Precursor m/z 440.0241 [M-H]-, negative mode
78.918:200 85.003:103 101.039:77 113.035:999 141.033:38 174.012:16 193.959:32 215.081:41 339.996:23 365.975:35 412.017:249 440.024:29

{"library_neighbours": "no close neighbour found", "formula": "C20H16BrN3O4", "smiles": "CCOC(=O)C1=NNC2(c3ccccc3)C(=O)N(c3cccc(Br)c3)C(=O)C12", "instrument": "Orbitrap ID-X", "collision_energy": "merged NCE 15/20/60"}
